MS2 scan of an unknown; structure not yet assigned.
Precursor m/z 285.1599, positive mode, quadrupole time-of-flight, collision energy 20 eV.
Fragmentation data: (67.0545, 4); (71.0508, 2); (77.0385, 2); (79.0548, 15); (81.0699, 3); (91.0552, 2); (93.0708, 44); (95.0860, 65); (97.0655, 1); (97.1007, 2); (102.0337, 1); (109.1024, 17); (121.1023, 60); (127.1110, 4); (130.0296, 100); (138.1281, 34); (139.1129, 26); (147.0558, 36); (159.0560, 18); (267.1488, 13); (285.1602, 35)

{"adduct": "[M+H]+", "formula": "C17H20N2O2", "smiles": "C(=O)(NCC1CCOC2(CCC2)C1)c1cccc(C#N)c1", "name": "3-cyano-N-({5-oxaspiro[3.5]nonan-8-yl}methyl)benzamide"}
